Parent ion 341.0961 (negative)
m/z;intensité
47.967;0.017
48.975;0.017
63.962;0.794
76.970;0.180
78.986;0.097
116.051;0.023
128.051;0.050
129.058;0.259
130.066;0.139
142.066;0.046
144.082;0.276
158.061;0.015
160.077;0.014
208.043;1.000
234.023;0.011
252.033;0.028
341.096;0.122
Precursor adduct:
[M-H]-
Determine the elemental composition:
C18H18N2O3S
Annotate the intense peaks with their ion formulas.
208.043 C10H10NO2S-; 129.058 C9H7N-; 63.962 O2S-
Please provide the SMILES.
Cc1ccc(NC(=O)CS(=O)(=O)c2cn(C)c3ccccc23)cc1
Instrument:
Orbitrap ID-X, MSn scans merged into one pseudo-MS2
Energy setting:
stepped or merged NCE 15/20/40/60
